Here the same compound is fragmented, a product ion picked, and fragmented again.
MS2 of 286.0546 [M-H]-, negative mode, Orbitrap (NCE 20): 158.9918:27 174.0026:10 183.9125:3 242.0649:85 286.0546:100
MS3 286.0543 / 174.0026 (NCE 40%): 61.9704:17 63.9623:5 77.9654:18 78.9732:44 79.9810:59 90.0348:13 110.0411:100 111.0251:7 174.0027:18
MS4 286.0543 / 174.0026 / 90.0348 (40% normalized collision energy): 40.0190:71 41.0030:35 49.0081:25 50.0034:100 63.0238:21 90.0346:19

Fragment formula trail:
C12H13FNO4S-, minus C6H8O2 gives C6H5FNO2S-, minus FHO2S gives C6H4N-
Question: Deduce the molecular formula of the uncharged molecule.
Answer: C12H14FNO4S
Question: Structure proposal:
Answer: O=C(O)C1CCN(S(=O)(=O)c2ccc(F)cc2)CC1
